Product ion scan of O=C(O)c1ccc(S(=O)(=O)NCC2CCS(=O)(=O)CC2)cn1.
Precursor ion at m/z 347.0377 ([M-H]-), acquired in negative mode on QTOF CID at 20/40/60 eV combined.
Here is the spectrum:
s, > 30 %: 303.049 [C11H15N2O4S2-]
m, 5–30 %: 141.997 [C5H4NO2S-] 157.007 [C5H5N2O2S-] 239.086 [C11H15N2O2S-] 347.038 [C12H15N2O6S2-]
w, ≤ 5 %: 78.034 [C5H4N-]
